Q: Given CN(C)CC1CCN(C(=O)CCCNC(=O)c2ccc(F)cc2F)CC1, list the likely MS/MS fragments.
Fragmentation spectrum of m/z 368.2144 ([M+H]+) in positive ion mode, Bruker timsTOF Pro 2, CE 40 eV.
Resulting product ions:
Faint, <5%: 210.197 [C12H24N3+] / 113.020 [C6H3F2+] / 96.081 [C6H10N+]. Moderate, 5-30%: 211.181 [C12H23N2O+] / 166.123 / 126.128 [C8H16N+]. Intense, >30%: 141.015 [C7H3F2O+] / 98.097 [C6H12N+].
